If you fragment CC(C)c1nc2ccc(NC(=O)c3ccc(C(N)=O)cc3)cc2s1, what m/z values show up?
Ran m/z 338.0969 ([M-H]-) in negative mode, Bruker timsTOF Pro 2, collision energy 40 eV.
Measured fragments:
Large [> 30 %]: m/z 120.0451 [C7H6NO-],217.0433 [C11H9N2OS-],322.0644 [C17H12N3O2S-],323.0714 [C17H13N3O2S-],338.0963 [C18H16N3O2S-]
Medium [5–30 %]: m/z 203.0287 [C10H7N2OS-]
Small [≤ 5 %]: m/z 174.9968 [C8H3N2OS-],201.0135 [C10H5N2OS-],202.0201 [C10H6N2OS-]
CCS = 212.4
